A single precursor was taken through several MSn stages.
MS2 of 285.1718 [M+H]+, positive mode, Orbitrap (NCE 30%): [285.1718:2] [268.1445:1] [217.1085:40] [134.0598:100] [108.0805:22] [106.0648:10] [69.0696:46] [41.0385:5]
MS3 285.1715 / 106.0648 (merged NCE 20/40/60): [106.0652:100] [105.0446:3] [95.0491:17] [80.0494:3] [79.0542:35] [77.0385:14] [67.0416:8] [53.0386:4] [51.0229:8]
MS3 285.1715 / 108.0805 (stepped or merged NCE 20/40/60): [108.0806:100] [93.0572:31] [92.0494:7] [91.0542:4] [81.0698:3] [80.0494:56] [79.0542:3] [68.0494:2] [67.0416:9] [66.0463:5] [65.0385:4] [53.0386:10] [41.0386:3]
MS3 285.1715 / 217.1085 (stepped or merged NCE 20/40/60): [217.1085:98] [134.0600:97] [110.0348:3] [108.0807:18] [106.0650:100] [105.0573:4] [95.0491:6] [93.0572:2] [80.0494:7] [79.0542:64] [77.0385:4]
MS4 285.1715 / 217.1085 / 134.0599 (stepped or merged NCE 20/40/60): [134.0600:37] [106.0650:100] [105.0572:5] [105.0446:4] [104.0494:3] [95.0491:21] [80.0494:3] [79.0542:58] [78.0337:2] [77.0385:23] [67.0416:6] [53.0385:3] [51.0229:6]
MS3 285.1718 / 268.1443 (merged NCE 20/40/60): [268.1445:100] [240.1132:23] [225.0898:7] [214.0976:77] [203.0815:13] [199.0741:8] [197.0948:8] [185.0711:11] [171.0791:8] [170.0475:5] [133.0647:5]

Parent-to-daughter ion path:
C16H21N4O+, minus C9H13N3O gives C7H8N+
C16H21N4O+, minus C9H11N3O gives C7H10N+
C16H21N4O+, minus C5H8 gives C11H13N4O+, minus C3H5N3 gives C8H8NO+
C16H21N4O+, minus H3N gives C16H18N3O+
From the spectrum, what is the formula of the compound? C16H20N4O
In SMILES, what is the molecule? CC(C1CC1)n1cc(NC(=O)c2cc[nH]c2C2CC2)cn1
